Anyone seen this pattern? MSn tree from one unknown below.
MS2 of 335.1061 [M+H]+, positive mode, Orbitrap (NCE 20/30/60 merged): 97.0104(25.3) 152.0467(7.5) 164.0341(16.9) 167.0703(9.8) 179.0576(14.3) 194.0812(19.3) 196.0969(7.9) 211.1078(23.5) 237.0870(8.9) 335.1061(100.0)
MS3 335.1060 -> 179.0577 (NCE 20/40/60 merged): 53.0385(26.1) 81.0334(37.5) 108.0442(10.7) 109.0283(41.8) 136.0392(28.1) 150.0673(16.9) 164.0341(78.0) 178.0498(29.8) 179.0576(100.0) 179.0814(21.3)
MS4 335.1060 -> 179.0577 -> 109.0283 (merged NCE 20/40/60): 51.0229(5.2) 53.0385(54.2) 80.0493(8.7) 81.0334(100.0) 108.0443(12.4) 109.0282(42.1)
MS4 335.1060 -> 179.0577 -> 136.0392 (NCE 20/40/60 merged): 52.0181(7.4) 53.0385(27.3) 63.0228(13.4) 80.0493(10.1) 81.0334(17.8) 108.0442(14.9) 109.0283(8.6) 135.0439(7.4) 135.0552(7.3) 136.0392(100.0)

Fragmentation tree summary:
C16H19N2O4S+ -(C7H10NOS)-> C9H9NO3+ -(C2H3O)-> C7H6NO2+
Formula: C16H18N2O4S
Smiles: c1(OC)cc(C=NNC(=O)Cc2cccs2)c(OC)cc1OC
